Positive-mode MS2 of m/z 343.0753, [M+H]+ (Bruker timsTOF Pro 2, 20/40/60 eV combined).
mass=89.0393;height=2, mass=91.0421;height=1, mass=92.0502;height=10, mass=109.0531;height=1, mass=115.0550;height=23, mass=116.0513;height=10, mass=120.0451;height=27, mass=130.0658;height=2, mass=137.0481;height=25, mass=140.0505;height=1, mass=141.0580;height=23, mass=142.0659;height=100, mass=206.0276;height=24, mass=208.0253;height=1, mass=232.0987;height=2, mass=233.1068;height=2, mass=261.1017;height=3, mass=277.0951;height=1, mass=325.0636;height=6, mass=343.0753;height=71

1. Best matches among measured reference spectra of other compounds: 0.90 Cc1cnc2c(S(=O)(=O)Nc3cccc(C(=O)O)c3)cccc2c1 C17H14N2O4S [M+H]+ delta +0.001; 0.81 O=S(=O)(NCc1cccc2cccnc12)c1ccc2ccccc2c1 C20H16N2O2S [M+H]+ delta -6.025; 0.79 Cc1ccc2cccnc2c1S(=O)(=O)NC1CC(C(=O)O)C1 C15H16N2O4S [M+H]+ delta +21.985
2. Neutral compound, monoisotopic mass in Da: 342.0674
3. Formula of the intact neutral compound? C17H14N2O4S
4. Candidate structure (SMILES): Cc1cc(S(=O)(=O)Nc2cccc(C(=O)O)c2)c2ncccc2c1
